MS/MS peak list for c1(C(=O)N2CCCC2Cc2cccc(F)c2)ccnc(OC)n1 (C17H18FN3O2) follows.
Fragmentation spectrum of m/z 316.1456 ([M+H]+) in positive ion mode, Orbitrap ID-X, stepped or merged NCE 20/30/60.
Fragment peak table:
LARGE (>30%): 109.0389 [C5H5N2O+] / 109.0447 [C7H6F+] / 154.0610 [C6H8N3O2+] / 163.0917 [C11H12F+] / 166.0611 [C7H8N3O2+] / 316.1455 [C17H19FN3O2+]
MEDIUM (5-30%): 95.0237 [C4H3N2O+] / 111.0551 [C5H7N2O+] / 115.0539 [C9H7+] / 135.0602 [C9H8F+] / 298.1352 [C17H17FN3O+]
